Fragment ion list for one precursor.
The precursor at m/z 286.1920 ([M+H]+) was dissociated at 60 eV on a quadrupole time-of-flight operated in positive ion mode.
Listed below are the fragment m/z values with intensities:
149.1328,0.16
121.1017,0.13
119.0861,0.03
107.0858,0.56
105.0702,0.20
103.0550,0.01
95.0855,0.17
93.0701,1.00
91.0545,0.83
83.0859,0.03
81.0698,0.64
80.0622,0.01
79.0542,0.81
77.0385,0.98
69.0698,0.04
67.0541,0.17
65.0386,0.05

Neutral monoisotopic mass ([M+H]+): 286.1920 - 1.0073 = 285.1847 Da
Mass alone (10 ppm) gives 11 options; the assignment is C17H23N3O, error +2.1 ppm, RDBE 8.
Given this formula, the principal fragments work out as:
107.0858 C8H11+, loss of C9H13N3O
95.0855 C7H11+, loss of C10H13N3O
93.0701 C7H9+, loss of C10H15N3O
81.0698 C6H9+, loss of C11H15N3O
79.0542 C6H7+, loss of C11H17N3O
What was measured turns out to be CN(CC12CC3CC(CC(C3)C1)C2)C(=O)c1cnccn1, i.e. C17H23N3O.
